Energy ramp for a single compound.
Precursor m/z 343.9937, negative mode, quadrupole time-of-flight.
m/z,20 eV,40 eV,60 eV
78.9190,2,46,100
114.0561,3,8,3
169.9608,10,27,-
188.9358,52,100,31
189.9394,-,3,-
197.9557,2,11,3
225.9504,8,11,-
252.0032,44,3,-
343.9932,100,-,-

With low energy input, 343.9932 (C13H12BrFNO4-) is the prominent product ion; with high energy input, 78.9190 (Br-) is.
Adduct: [M-H]-
Fragments: 252.0032 C11H11BrNO-; 225.9504 C8H5BrNO2-; 197.9557 C7H5BrNO-; 188.9358 C6H3BrFO-; 78.9190 Br-
Formula: C13H13BrFNO4
Smiles: c1c(Br)ccc(OCC(=O)N2CCC(C(=O)O)C2)c1F
